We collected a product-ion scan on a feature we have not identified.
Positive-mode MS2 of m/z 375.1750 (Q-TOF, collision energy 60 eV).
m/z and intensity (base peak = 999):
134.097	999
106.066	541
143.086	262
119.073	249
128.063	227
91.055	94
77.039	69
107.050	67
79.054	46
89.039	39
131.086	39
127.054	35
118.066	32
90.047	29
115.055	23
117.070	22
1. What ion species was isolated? [M+H]+
2. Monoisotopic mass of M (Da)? 374.1664
3. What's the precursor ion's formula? C20H27N2O3S+
4. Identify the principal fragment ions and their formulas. 143.086 C11H11+; 134.097 C9H12N+; 106.066 C7H8N+
5. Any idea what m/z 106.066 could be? C7H8N+
6. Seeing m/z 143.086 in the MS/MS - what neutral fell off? C9H16N2O3S
7. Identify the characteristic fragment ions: 91.055 = benzyl/tropylium, 77.039 = phenyl
8. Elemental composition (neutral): C20H26N2O3S
9. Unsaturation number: 9
10. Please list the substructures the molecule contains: amide; sulfonamide; benzene ring
11. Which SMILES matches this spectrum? N(CC)S(=O)(=O)c1ccc(CNC(=O)c2ccccc2CC(C)C)cc1
